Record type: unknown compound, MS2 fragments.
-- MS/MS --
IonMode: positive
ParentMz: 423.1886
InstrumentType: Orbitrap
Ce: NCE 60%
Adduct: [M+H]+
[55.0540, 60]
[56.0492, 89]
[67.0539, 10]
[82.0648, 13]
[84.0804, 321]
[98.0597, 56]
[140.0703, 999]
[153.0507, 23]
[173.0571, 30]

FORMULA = C22H25F3N2O3
SMILES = c1cc(CCC(=O)N2CCC(Oc3cc(C)n(C)c(=O)c3)CC2)ccc1C(F)(F)F
